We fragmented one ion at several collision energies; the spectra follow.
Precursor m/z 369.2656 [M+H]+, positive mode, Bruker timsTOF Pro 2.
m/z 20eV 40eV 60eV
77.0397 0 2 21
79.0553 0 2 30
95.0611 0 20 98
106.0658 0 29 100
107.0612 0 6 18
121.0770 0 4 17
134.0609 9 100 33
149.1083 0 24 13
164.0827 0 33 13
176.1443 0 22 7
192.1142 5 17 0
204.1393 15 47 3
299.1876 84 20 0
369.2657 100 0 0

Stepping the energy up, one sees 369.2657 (C22H33N4O+) lose its lead to 106.0658 (C7H8N+).
FRAGMENTS	299.1876 C17H23N4O+; 204.1393 C13H18NO+; 192.1142 C10H14N3O+; 176.1443 C12H18N+; 164.0827 C8H10N3O+; 149.1083 C9H13N2+; 134.0609 C8H8NO+; 121.0770 C7H9N2+
FORMULA	C22H32N4O
SMILES	Cc1c(NC(C)C(C)C)cccc1C(=O)N1CCC(c2cnn(C)c2)CC1
